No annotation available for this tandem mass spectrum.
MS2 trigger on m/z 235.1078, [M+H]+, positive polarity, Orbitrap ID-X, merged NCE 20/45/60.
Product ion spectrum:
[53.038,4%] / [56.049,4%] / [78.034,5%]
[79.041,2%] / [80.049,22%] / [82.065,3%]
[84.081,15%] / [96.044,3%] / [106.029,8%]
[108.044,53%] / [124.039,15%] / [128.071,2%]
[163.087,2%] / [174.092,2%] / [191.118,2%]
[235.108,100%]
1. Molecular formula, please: C12H14N2O3
2. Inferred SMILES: O=C(O)C1CCCCN1C(=O)c1cccnc1
